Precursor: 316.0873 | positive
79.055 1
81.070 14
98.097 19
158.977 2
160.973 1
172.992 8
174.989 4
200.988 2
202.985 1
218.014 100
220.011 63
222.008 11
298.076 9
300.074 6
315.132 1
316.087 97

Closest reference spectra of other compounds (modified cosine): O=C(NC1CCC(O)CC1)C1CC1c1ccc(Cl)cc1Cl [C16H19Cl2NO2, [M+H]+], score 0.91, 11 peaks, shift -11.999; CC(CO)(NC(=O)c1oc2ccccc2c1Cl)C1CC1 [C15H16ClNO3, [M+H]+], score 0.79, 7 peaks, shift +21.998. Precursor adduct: [M+H]+. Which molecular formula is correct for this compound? C15H19Cl2NO2. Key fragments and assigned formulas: 298.076 C15H18Cl2NO+, 218.014 C9H10Cl2NO+, 172.992 C8H7Cl2+, 98.097 C6H12N+, 81.070 C6H9+. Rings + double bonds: 6. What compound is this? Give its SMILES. O=C(CCc1ccc(Cl)cc1Cl)NC1CCC(O)CC1. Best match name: 3-(2,4-dichlorophenyl)-N-(4-hydroxycyclohexyl)propanamide. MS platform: Bruker timsTOF Pro 2. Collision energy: 20 eV. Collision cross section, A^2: 173.6.
